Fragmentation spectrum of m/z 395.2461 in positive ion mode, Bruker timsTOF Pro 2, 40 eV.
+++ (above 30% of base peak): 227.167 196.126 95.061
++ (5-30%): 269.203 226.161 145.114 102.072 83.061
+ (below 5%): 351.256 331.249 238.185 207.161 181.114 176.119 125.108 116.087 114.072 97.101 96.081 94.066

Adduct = [M+H]+
Neutral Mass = 394.2380
Precursor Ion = C20H32FN4O3+
Fragments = 269.203 C15H26FN2O+; 227.167 C11H20FN4+; 226.161 C13H21FNO+; 196.126 C10H15FN3+; 145.114 C7H14FN2+; 102.072 C5H9FN+; 95.061 C5H7N2+; 83.061 C4H7N2+
Formula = C20H31FN4O3
Rdbe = 7
Groups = carboxylic acid; amide; tertiary amine; pyrrolidine; imidazole
Smiles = O=C(N(C)CC1CC(F)CN1Cc1nccn1C)C1(C(=O)O)CCCCCC1
